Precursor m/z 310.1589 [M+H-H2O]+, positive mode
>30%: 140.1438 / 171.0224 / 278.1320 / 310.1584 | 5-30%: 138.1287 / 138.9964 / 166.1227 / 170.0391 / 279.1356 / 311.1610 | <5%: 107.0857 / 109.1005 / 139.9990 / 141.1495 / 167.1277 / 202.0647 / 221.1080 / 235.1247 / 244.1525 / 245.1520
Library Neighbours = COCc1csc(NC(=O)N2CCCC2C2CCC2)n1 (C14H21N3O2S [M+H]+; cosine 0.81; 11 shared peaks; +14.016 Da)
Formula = C15H25N3O3S
Fragments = 278.1320 C14H20N3OS+, 171.0224 C6H7N2O2S+, 170.0391 C6H8N3OS+, 166.1227 C10H16NO+, 140.1438 C9H18N+, 138.9964 C5H3N2OS+, 138.1287 C9H16N+, 107.0857 C8H11+
Neutral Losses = CH4O (methanol) to 278.1320
Smiles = COCc1csc(NC(=O)N(C)CC2(O)CCCCCC2)n1
Instrument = Bruker timsTOF Pro 2
Collision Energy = 20 eV
Ccs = 174.6
